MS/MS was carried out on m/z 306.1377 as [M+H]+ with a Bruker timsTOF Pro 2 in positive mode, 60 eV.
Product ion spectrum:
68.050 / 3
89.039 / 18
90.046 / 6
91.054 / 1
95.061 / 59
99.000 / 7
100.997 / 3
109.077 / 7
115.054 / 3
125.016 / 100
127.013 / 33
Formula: C16H20ClN3O
Smiles: CC(Cc1ccccc1Cl)NC(=O)CCc1cnn(C)c1
